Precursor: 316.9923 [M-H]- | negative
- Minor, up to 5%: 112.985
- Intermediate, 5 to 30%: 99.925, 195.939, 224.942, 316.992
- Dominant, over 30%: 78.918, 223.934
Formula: C14H11BrN2O2
Fragments: 224.942 C8H4BrNO2-, 223.934 C8H3BrNO2-, 78.918 Br-
Diagnostic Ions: 78.918 = bromide
Smiles: O=C1Nc2ccc(Br)cc2C1(O)Cc1ccccn1
Instrument: Orbitrap ID-X
Collision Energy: merged NCE 20/30/60
